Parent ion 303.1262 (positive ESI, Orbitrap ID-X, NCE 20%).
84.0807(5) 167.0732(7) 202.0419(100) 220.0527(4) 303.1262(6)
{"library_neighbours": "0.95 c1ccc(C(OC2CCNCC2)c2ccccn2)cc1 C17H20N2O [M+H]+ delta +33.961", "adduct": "[M+H]+", "candidate_formulas": "C12H16F2N4O3 (-0.4 ppm), C17H19ClN2O (+1.1 ppm), C7H17ClF2N8O (+2.4 ppm), C14H20ClFN2O2 (-2.7 ppm), C15H15FN4O2 (+3.4 ppm); 22 CHNOPSFCl formulas within 5 ppm", "formula": "C17H19ClN2O", "precursor_ion": "C17H20ClN2O+", "fragments": "202.0419 C12H9ClN+, 167.0732 C12H9N+, 84.0807 C5H10N+", "smiles": "Clc1ccc(C(OC2CCNCC2)c2ccccn2)cc1"}
